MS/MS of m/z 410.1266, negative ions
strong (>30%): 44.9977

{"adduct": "[M+Cl]-", "candidate_formulas": "C13H27ClFN3O6 (-0.1 ppm), C17H21F4N3O2 (+0.6 ppm), C16H32Cl2FNOS (+1.7 ppm); 42 CHNOPSFCl formulas within 5 ppm", "formula": "C17H21F4N3O2", "smiles": "CC(=O)NCC1CCN(C(=O)NCc2ccc(F)cc2C(F)(F)F)CC1", "instrument": "Orbitrap ID-X", "collision_energy": "20% (normalized)"}
